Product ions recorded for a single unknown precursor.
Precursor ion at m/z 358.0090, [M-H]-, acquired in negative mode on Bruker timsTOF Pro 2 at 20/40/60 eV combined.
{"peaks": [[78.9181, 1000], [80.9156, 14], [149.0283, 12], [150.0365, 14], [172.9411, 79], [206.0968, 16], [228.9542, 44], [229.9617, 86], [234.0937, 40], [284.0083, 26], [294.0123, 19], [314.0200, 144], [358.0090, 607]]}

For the [M-H]- case the neutral comes to 358.0090 + 1.0073 = 359.0163 Da.
Allowing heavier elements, C14H15BrFNO4 fits at -1.6 ppm (RDBE 7).
Candidate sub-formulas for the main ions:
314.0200 C13H14BrFNO2-, loss of carbon dioxide (CO2)
234.0937 C13H13FNO2-, loss of CHBrO2
229.9617 C8H6BrFNO-, loss of C6H8O3
172.9411 C6H3BrF-, loss of C8H11NO4
78.9181 Br-, loss of C14H14FNO4; bromide
Putative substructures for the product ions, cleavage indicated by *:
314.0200 *CN(C(=O)c1cc(F)cc(Br)c1)C1CCOCC1
234.0937 *CN(C(=O)c1cc(*)cc(F)c1)C1CCOCC1
229.9617 *CN(*)C(=O)c1cc(F)cc(Br)c1
172.9411 *c1cc(F)cc(Br)c1
ID: O=C(O)CN(C(=O)c1cc(F)cc(Br)c1)C1CCOCC1  FORMULA: C14H15BrFNO4
